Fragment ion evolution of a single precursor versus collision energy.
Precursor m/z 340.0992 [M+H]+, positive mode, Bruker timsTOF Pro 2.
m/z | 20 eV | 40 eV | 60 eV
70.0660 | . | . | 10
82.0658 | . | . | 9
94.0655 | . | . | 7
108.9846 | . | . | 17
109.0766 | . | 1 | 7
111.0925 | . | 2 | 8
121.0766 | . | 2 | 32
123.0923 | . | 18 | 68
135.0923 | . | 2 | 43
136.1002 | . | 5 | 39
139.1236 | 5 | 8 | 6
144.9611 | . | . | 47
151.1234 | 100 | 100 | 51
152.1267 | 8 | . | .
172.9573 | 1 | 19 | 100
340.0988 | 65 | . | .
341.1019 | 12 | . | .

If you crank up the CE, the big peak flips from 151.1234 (C9H15N2+) to 172.9573 (C7H3Cl2O+).
{"fragments": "172.9573 C7H3Cl2O+, 151.1234 C9H15N2+, 144.9611 C6H3Cl2+, 136.1002 C8H12N2+, 135.0923 C8H11N2+, 123.0923 C7H11N2+, 121.0766 C7H9N2+, 108.9846 C6H2Cl+", "formula": "C16H19Cl2N3O", "smiles": "CCc1nn(C)c(CC)c1CNC(=O)c1c(Cl)cccc1Cl"}
